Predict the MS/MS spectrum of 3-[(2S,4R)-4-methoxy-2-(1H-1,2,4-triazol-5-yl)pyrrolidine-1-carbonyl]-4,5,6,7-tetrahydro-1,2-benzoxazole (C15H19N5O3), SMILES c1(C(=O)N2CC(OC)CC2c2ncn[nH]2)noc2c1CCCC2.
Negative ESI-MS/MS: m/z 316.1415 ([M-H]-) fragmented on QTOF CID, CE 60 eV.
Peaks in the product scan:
122.0616:100%
120.0459:15%
66.0343:13%
135.0696:6%
94.0295:4%
118.0284:4%
96.0084:4%
108.0559:3%
120.0544:3%
92.0274:3%
107.0489:3%
161.0456:3%
93.0326:3%
134.0609:2%
